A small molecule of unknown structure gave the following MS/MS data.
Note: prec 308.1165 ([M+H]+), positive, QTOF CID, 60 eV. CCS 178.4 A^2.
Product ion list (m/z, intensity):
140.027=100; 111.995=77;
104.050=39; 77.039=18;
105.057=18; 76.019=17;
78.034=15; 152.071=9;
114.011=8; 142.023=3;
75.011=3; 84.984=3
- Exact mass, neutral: 307.1088
- What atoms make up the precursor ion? C15H19ClN3O2+
- What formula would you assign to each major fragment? 140.027 C7H7ClN+; 111.995 C5H3ClN+; 104.050 C7H6N+
- Looking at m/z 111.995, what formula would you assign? C5H3ClN+
- Mass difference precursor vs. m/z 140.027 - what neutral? C8H12N2O2
- Molecular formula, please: C15H18ClN3O2
- Sum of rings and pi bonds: 8
- Which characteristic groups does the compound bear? amide; pyridine; aryl chloride
- Enter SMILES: Clc1ccc(C(C)NC(=O)c2cc(C(C)(C)C)on2)nc1
- Library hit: 5-tert-butyl-N-[(1S)-1-(5-chloropyridin-2-yl)ethyl]-1,2-oxazole-3-carboxamide
